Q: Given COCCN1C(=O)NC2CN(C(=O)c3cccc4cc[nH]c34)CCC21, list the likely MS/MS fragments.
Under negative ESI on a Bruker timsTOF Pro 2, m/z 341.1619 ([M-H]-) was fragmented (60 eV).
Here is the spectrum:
medium [5 to 30%]: 159.055 [C9H7N2O-] 114.034 [C8H4N-] 205.077 [C14H9N2-] 115.042 80.051 [C5H6N-]. strong [over 30%]: 141.045 [C9H5N2-] 116.050 [C8H6N-].
Collision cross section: 184.3
